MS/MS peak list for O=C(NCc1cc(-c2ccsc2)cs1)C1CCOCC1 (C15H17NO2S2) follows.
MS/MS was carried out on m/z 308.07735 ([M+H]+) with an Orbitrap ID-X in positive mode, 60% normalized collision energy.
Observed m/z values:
large (over 30%):
135.02624,178.99857 [C9H7S2+]
medium (5 to 30%):
44.97921,67.05395 [C5H7+],85.06453 [C5H9O+],91.05401,134.01843
small (up to 5%):
57.06967 [C4H9+],147.02635
